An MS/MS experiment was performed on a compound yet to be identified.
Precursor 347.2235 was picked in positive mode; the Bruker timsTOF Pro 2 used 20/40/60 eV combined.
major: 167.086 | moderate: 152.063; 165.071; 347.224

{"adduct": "[M+H]+", "formula": "C22H26N4", "smiles": "c1ccc(C(NCCc2nnc3n2CCCCC3)c2ccccc2)cc1"}
